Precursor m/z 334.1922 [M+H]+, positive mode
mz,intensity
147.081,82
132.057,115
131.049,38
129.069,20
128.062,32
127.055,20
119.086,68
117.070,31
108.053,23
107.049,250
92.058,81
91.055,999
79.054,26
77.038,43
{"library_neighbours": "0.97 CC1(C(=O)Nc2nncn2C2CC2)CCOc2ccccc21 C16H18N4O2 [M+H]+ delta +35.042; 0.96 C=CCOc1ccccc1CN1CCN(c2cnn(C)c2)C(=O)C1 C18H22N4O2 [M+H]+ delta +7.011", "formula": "C21H23N3O", "fragments": "147.081 C10H11O+; 119.086 C9H11+; 107.049 C7H7O+; 91.055 C7H7+; 77.038 C6H5+", "smiles": "C1CCC(NCc2nccn2Cc2ccccc2)c2ccccc2O1", "instrument": "Bruker timsTOF Pro 2", "collision_energy": "60 eV", "ccs": "175.9"}
